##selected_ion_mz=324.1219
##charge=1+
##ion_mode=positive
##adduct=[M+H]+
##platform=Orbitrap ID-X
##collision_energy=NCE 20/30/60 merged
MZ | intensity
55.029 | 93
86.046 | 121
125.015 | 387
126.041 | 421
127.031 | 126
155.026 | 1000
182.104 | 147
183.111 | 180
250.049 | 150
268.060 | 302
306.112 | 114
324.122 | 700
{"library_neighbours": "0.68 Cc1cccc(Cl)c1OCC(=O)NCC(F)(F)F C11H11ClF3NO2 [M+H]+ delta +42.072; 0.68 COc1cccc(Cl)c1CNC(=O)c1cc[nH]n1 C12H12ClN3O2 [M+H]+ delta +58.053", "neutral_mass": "323.1149", "formula": "C14H18ClN5O2", "fragments": "268.060 C10H11ClN5O2+; 250.049 C10H9ClN5O+; 183.111 C7H13N5O+; 182.104 C7H12N5O+; 155.026 C8H8ClO+; 127.031 C7H8Cl+; 126.041 C3H4N5O+; 125.015 C7H6Cl+", "diagnostic_ions": "125.015 = chlorobenzyl", "rdbe": "8", "smiles": "CCCCn1nnc(NC(=O)COc2ccc(Cl)cc2C)n1"}
